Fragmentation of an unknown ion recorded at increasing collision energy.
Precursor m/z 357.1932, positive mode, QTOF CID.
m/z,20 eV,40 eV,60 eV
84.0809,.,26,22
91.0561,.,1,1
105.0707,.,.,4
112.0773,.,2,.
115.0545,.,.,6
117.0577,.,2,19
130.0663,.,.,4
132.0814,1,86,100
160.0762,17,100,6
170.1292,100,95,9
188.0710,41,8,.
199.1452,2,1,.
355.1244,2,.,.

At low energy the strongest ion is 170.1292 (C8H16N3O+), but at high energy 132.0814 (C9H10N+) outgrows it.
Question: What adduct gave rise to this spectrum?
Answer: [M+H]+
Question: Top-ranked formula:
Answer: C19H24N4O3
Question: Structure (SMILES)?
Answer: O=C(CN1C(=O)CCc2ccccc21)N1CCCC(N2CCNC2=O)C1
